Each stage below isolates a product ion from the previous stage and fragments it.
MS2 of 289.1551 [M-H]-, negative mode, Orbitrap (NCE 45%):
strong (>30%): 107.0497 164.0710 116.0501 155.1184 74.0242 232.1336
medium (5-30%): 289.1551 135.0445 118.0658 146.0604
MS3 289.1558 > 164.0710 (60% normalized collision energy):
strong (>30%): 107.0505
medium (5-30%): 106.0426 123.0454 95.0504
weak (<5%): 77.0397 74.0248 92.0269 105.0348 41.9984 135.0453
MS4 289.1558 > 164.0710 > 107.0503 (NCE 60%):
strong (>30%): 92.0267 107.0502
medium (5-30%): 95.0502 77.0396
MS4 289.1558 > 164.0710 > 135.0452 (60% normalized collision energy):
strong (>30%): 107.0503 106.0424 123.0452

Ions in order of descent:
C16H21N2O3- -(C7H11NO)-> C9H10NO2- -(C2H3NO)-> C7H7O-
C16H21N2O3- -(C7H11NO)-> C9H10NO2- -(CH3N)-> C8H7O2-
- Proposed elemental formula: C16H22N2O3
- Deduced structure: Cc1ccc(O)c(C(=O)NCC(=O)NC2CCCCC2)c1
